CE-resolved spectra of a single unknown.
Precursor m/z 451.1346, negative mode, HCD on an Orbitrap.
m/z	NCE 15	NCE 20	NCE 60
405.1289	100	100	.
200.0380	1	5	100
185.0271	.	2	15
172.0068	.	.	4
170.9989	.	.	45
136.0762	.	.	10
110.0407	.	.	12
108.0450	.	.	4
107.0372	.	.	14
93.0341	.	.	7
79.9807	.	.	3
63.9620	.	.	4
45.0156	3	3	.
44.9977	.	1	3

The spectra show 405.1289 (C20H22FN2O4S-) as the strongest signal at low energy, with 200.0380 (C8H10NO3S-) taking its place at high energy.
Determine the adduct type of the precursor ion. [M+HCOO]-
Which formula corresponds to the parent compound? C20H23FN2O4S
Structural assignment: CCOc1cccc(S(=O)(=O)N2CCC(C(=O)Nc3ccc(F)cc3)CC2)c1
